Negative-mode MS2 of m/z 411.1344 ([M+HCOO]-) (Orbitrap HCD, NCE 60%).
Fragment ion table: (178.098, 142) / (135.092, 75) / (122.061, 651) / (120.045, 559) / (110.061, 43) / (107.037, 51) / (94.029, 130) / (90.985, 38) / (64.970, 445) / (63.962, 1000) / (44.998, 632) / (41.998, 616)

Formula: C16H22N4O4S
Smiles: CC(C)Nc1ccc(C(=O)N2CC3(C2)C(C(N)=O)CCS3(=O)=O)cn1
